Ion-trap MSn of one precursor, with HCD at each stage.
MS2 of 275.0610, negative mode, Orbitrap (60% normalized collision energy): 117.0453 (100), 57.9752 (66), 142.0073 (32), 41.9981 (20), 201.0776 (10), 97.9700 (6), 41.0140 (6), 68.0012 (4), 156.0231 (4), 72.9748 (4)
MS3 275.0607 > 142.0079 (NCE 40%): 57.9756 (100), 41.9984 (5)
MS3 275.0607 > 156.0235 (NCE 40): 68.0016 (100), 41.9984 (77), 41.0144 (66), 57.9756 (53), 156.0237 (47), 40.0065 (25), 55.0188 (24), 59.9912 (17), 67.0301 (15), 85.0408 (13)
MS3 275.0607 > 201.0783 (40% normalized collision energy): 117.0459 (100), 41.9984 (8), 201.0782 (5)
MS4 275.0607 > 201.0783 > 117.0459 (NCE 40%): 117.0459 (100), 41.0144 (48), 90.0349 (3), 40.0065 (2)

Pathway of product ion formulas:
C12H11N4O2S- -(C8H7NO)-> C4H4N3OS-
C12H11N4O2S- -(C7H5NO)-> C5H6N3OS-
{"adduct": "[M-H]-", "formula": "C12H12N4O2S", "smiles": "Cc1n[nH]c(SCC(=O)Nc2ccccc2)nc1=O", "name": "2-[(5-hydroxy-6-methyl-1,2,4-triazin-3-yl)sulfanyl]-N-phenylacetamide"}
